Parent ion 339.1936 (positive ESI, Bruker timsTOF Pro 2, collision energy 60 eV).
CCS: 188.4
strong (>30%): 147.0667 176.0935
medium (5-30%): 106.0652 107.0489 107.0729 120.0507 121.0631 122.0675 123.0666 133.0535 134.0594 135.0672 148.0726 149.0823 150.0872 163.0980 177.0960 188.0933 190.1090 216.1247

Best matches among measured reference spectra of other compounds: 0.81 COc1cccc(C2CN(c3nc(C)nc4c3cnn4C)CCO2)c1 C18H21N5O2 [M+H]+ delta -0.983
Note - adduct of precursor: [M+H]+
Candidate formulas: C10H24ClFN10 (+1.6 ppm), C18H22N6O (+2.4 ppm), C14H28ClFN4O2 (-6.4 ppm); 35 CHNOPSFCl formulas within 10 ppm
Molecular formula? C18H22N6O
MS2 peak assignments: 190.1090 C9H12N5+, 176.0935 C8H10N5+, 147.0667 C7H7N4+
Best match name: 1-{1,6-dimethyl-1H-pyrazolo[3,4-d]pyrimidin-4-yl}-4-(3-methoxyphenyl)piperazine
Report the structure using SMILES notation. COc1cccc(N2CCN(c3nc(C)nc4c3cnn4C)CC2)c1
